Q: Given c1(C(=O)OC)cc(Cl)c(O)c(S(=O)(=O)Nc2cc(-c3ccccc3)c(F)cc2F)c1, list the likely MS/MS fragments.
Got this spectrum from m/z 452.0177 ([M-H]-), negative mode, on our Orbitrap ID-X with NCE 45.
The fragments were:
199.988	16
185.001	10
183.993	100
156.970	7
155.998	38
124.016	16
120.993	7
112.980	7
